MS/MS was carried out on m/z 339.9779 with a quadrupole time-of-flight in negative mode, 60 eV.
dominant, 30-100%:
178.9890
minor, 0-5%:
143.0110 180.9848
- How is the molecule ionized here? [M-H]-
- Exact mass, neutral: 340.9849
- Candidate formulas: C10H7ClF3N3O3S (+0.9 ppm), C10H9F2NO6S2 (+3.6 ppm), C7H11ClF2NO8P (-7.9 ppm), C9H9ClFN3O6S (-9.6 ppm); 95 CHNOPSFCl formulas within 10 ppm
- Elemental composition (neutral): C10H7ClF3N3O3S
- Anyone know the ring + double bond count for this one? 7
- List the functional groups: sulfonamide; benzene ring; trifluoromethyl; aryl chloride
- Deduced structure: Cc1nc(NS(=O)(=O)c2ccc(Cl)cc2C(F)(F)F)no1
